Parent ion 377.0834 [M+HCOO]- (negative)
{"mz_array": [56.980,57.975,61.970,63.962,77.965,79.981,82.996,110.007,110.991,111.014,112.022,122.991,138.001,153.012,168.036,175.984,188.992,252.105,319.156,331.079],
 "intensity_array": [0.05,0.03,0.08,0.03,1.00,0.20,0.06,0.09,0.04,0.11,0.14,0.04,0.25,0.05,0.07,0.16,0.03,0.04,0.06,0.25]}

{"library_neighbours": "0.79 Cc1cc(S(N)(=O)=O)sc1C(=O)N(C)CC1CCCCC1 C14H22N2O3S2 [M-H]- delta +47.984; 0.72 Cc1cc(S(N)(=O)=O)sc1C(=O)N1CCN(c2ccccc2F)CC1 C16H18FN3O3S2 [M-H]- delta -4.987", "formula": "C13H20N2O4S2", "precursor_ion": "C14H21N2O6S2-", "fragments": "331.079 C13H19N2O4S2-, 79.981 H2NO2S-, 77.965 NO2S-", "name": "N,3-dimethyl-N-[(oxan-3-yl)methyl]-5-sulfamoylthiophene-2-carboxamide", "smiles": "Cc1cc(S(N)(=O)=O)sc1C(=O)N(C)CC1CCCOC1", "instrument": "Orbitrap ID-X", "collision_energy": "NCE 60"}
